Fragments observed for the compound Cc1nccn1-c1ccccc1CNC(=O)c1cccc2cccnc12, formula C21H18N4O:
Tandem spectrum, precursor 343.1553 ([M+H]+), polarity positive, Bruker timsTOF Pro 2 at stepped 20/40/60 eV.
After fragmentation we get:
**Large (30-100%)** 128.050 156.045 343.156
**Medium (5-30%)** 101.039 103.054 130.066
**Small (0-5%)** 77.039 171.092 325.145
